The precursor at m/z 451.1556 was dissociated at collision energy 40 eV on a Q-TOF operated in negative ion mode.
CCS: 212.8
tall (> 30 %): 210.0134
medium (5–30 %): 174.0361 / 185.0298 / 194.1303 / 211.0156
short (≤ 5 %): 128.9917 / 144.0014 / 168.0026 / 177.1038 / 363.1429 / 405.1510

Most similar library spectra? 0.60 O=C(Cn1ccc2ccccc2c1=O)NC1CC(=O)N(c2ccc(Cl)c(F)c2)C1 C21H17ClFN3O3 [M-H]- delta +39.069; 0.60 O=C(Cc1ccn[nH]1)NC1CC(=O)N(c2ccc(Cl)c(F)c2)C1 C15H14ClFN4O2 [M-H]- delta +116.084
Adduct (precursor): [M+HCOO]-
State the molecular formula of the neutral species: C20H24ClFN4O2
Proposed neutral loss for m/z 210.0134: C11H19N3O3
Compound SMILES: Cc1nn(C(C)C)c(C)c1CC(=O)NC1CC(=O)N(c2ccc(Cl)c(F)c2)C1
Identified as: N-[1-(4-chloro-3-fluorophenyl)-5-oxopyrrolidin-3-yl]-2-[3,5-dimethyl-1-(propan-2-yl)-1H-pyrazol-4-yl]acetamide
